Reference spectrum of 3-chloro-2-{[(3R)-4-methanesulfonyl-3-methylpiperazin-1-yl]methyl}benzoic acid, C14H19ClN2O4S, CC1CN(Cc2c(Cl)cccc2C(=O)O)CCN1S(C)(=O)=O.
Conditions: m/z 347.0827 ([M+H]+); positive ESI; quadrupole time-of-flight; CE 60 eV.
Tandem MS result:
strong (>30%): 169.0054 [C8H6ClO2+]
medium (5-30%): 182.0367 [C9H9ClNO+] 166.9897 [C8H4ClO2+] 125.0159 [C7H6Cl+] 113.0158 [C6H6Cl+] 89.0390 [C7H5+] 77.0391 [C6H5+]
weak (<5%): 212.0479 [C10H11ClNO2+] 166.0062 [C8H5ClNO+] 141.0099 [C7H6ClO+] 134.0366 85.0766
CCS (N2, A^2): 172.8
